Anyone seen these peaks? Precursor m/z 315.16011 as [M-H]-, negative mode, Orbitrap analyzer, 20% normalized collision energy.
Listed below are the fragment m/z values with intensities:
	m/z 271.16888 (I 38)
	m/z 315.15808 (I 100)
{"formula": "C19H24O4", "smiles": "C=CC1(C)C=C2C(=O)OC(=O)C3=C(CCCC3(C)C)C2(O)CC1"}
